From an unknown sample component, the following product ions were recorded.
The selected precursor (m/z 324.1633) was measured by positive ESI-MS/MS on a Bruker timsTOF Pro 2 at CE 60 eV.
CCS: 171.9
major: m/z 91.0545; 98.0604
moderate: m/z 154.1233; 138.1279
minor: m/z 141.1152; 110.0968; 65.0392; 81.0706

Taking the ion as [M+H]+, the neutral mass is 324.1633 - 1.0073 = 323.1560 Da.
formula_candidates=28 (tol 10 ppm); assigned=C17H25NO3S; error=+1.6 ppm; rdbe=6
Breaking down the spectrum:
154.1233 C9H16NO+, loss of C8H10O2S
141.1152 C8H15NO+, loss of C9H11O2S
138.1279 C9H16N+, loss of C8H10O3S
98.0604 C5H8NO+, loss of C12H18O2S
91.0545 C7H7+, loss of C10H19NO3S; benzyl/tropylium
Likely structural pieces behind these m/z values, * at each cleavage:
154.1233 *CN1CCOC2CCCCC21
141.1152 *N1CCOC2CCCCC21
91.0545 *Cc1ccccc1
Correct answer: O=S(=O)(CCN1CCOC2CCCCC21)Cc1ccccc1 with formula C17H25NO3S
